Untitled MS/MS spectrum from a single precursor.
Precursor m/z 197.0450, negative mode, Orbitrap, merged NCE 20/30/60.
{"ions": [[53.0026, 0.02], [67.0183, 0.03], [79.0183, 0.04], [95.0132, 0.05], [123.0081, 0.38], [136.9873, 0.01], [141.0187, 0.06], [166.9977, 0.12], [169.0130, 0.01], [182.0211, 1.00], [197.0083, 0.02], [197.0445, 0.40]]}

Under [M-H]-, neutral M equals 197.0450 + 1.0073 = 198.0523 Da.
Filtering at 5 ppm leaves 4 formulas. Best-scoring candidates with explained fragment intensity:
C7H12F2O2S -1.7 ppm, 95%
C9H10O5 -2.8 ppm, 100%
C5H6F4N4 -2.9 ppm, 59%
C10H11FOS +4.1 ppm, 5%
Taking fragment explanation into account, C9H10O5 ranks highest (-2.8 ppm; RDBE 5).
Fragment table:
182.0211 C8H6O5-, loss of a methyl radical (CH3)
166.9977 C7H3O5-, loss of C2H6
141.0187 C6H5O4-, loss of C3H4O
123.0081 C6H3O3-, loss of C3H6O2 (methyl acetate or propionic acid)
95.0132 C5H3O2-, loss of C4H6O3
79.0183 C5H3O-, loss of C4H6O4
These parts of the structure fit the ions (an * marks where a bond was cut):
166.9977 *OC(=O)c1cc(O)c(O)c(O*)c1
123.0081 *Oc1cc(*)cc(O)c1O
Everything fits m3OMG, C9H10O5, SMILES COC(=O)c1cc(O)c(O)c(OC)c1.
From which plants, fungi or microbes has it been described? Crinodendron hookerianum, Acer rubrum
